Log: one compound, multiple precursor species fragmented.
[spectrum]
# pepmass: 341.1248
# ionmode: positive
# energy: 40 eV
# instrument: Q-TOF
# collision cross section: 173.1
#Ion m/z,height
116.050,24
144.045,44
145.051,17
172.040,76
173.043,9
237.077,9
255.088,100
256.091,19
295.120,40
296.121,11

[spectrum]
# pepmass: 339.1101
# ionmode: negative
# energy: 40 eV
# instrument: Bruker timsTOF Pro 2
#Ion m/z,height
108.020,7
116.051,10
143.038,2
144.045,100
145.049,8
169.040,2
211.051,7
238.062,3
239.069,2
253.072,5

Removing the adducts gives 340.1175 from 341.1248 as [M+H]+, 340.1174 from 339.1101 as [M-H]-.
1. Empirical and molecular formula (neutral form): C17H16N4O4
2. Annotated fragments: from the [M+H]+ precursor, 295.120 C16H15N4O2+; 255.088 C13H11N4O2+; 172.040 C10H6NO2+; 144.045 C9H6NO+; 116.050 C8H6N+
3. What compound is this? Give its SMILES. CC(C)(C(=O)O)n1cc(NC(=O)c2cc(O)nc3ccccc23)cn1
